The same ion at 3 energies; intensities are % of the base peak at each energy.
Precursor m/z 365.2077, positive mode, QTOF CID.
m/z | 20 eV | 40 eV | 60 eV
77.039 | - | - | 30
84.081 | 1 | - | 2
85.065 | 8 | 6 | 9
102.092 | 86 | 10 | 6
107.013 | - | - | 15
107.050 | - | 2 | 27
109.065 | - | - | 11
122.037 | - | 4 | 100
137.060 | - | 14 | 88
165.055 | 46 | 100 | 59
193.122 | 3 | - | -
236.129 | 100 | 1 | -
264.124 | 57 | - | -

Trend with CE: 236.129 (C13H18NO3+) dominant early, 122.037 (C7H6O2+) dominant late.
- The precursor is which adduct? [M+H]+
- Interpreted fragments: 264.124 C14H18NO4+, 236.129 C13H18NO3+, 165.055 C9H9O3+, 137.060 C8H9O2+, 122.037 C7H6O2+, 109.065 C7H9O+, 107.050 C7H7O+, 107.013 C6H3O2+
- Which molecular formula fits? C19H28N2O5
- Deduced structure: COc1cc(OC)cc(C(=O)NC(C(=O)NCC2CCCO2)C(C)C)c1
